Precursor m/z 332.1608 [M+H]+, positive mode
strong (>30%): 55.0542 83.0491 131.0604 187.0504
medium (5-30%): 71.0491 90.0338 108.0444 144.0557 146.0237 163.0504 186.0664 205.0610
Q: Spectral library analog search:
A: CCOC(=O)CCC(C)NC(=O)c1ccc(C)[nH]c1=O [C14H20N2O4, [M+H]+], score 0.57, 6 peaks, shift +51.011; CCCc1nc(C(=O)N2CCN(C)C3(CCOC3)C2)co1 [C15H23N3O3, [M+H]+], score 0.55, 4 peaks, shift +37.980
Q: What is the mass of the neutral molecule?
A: 331.1532
Q: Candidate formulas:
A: C17H21N3O4 (+1.0 ppm), C11H27Cl2N5O2 (-2.0 ppm), C14H25ClF3NO2 (+2.8 ppm), C14H28ClF2NOS (-3.9 ppm); 22 CHNOPSFCl formulas within 5 ppm
Q: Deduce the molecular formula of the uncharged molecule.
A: C17H21N3O4
Q: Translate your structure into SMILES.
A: CCOC1COCCC1NC(=O)c1cccn2c(=O)cc(C)nc12
Q: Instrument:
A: Orbitrap ID-X
Q: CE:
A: 60% (normalized)
